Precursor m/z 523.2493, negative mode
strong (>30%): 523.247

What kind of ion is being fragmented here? [M-H]-. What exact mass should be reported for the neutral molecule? 524.2570. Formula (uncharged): C27H36N6O3S. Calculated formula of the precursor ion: C27H35N6O3S-. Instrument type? Orbitrap ID-X. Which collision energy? 20% (normalized).
